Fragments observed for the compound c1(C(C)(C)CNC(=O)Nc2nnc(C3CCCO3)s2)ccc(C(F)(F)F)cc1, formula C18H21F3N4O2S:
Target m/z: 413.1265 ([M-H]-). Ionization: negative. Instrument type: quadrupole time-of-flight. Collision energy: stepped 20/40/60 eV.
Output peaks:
# mass/charge | Int. | annotation
72.987 | 8 | 
170.039 | 100 | C6H8N3OS-
413.127 | 74 | C18H20F3N4O2S-
